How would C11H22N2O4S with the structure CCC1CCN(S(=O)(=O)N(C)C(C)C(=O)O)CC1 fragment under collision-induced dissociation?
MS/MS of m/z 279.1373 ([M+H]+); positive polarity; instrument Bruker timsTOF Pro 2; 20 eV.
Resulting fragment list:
70.066 / 3, 112.113 / 21, 138.023 / 7, 176.075 / 4, 233.132 / 100, 279.137 / 30
